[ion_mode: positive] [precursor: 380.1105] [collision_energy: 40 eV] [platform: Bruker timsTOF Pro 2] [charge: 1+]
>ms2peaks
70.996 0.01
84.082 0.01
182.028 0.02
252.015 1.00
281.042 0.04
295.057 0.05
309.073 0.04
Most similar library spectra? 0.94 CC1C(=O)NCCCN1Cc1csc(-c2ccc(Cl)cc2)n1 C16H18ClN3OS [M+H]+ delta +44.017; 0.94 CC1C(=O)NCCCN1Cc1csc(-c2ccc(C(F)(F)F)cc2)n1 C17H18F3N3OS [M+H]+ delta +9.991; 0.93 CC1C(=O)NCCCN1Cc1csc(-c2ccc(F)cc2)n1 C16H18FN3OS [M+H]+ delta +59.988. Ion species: [M+H]+. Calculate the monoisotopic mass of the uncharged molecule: 379.1024. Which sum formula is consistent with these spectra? C17H21N3O3S2. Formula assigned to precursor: C17H22N3O3S2+. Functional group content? lactam, sulfone, tertiary amine, benzene ring, thiazole. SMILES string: CC1C(=O)NCCCN1Cc1csc(-c2ccc(S(C)(=O)=O)cc2)n1.
